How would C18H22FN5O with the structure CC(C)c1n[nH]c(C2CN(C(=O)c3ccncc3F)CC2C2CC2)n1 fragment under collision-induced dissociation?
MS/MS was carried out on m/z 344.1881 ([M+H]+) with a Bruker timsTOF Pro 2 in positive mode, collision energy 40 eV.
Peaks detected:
(205.1485 5)
(204.1500 20) C12H18N3+
(192.1499 32) C11H18N3+
(191.1310 13)
(189.1256 5)
(188.1187 5) C11H14N3+
(176.1184 9) C10H14N3+
(150.1031 11) C8H12N3+
(138.1030 8) C7H12N3+
(124.0197 100) C6H3FNO+
(112.0874 10) C5H10N3+
(96.0248 17) C5H3FN+
CCS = 180.9
